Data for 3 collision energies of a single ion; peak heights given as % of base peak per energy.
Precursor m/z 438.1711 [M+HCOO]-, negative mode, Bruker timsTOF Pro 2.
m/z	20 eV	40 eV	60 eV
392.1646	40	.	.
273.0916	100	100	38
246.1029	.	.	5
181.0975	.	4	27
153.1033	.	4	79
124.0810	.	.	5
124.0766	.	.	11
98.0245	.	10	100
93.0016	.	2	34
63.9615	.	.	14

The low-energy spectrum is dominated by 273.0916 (C11H17N2O4S-), the high-energy spectrum by 98.0245 (C4H4NO2-).
Assigned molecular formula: C19H27N3O4S. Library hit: N-[1-(ethanesulfonyl)piperidin-4-yl]-1-(4-methylphenyl)-5-oxopyrrolidine-3-carboxamide. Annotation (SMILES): CCS(=O)(=O)N1CCC(NC(=O)C2CC(=O)N(c3ccc(C)cc3)C2)CC1.
